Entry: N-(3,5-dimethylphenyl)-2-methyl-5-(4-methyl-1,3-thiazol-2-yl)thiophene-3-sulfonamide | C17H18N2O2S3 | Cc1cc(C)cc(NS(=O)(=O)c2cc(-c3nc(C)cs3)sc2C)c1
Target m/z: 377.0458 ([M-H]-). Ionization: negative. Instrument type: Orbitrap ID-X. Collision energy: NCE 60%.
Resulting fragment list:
56.9799 5
57.9752 5
119.0734 37 <C8H9N->
120.0812 84 <C8H10N->
120.9985 18 <C6H3NS->
133.0107 6
153.9782 54
160.0217 12
179.9947 3
191.9937 41 <C9H6NS2->
193.0015 100 <C9H7NS2->
